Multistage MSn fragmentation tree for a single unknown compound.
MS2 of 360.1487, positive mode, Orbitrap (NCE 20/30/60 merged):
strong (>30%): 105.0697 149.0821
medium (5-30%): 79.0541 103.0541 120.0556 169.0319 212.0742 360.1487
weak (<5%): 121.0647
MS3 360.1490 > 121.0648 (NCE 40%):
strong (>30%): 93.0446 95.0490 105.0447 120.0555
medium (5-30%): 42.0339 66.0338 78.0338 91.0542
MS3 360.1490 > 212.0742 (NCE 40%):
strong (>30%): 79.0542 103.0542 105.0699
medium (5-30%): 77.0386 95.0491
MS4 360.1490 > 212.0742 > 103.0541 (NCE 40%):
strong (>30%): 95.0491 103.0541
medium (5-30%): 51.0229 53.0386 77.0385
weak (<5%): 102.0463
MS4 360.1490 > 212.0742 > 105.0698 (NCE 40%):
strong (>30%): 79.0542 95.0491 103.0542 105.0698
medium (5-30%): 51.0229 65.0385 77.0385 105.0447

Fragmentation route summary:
C17H22N5O2S+ -(C7H8N4)-> C10H14NO2S+ -(C2H7NO2S)-> C8H7+
C17H22N5O2S+ -(C7H8N4)-> C10H14NO2S+ -(C2H5NO2S)-> C8H9+
Precursor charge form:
[M+H]+
Molecular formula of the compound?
C17H21N5O2S
Deduced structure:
Cc1cc2c(NC(C)c3cccc(S(=O)(=O)N(C)C)c3)nccn2n1
